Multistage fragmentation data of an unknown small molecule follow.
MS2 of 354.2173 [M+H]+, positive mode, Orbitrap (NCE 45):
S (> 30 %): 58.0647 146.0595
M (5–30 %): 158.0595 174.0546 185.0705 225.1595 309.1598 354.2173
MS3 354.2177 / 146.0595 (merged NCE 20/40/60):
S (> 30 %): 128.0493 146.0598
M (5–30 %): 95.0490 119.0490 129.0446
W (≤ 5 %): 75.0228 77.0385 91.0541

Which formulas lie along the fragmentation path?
C21H28N3O2+, minus C12H20N2O gives C9H8NO+
Formula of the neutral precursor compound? C21H27N3O2. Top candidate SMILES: c1cccc2ccc(C(=O)N3CC(CN(C)C)C4(CCOCC4)C3)nc12.
